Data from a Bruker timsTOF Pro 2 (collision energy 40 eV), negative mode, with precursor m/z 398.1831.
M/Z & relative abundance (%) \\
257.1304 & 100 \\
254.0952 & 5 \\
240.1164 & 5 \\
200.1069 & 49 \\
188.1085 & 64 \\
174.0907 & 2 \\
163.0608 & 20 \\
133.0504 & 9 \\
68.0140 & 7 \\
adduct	[M+HCOO]-
formula	C19H23N5O2
smiles	CNC(=O)C1Cn2c(C)nnc2CN1C(=O)c1ccc2c(c1)CCCC2
